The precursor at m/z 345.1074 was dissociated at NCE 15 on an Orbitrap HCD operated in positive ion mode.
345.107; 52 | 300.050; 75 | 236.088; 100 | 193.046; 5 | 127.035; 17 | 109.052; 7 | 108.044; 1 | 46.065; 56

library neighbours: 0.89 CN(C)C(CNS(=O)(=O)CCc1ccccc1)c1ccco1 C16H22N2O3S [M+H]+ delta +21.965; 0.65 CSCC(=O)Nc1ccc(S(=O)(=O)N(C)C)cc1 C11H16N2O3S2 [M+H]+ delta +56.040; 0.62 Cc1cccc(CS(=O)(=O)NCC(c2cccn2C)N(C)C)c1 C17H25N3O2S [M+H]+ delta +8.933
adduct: [M+H]+
candidate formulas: C14H20ClF3O4 (-0.3 ppm), C12H17ClN6O4 (+0.4 ppm), C15H18F2N2O3S (-1.4 ppm), C13H12F4N6O (-2.2 ppm); 45 CHNOPSFCl formulas within 5 ppm
formula: C15H18F2N2O3S
groups: tertiary amine, sulfonamide, benzene ring, furan, aryl fluoride
smiles: CN(C)C(CNS(=O)(=O)Cc1cc(F)ccc1F)c1ccco1
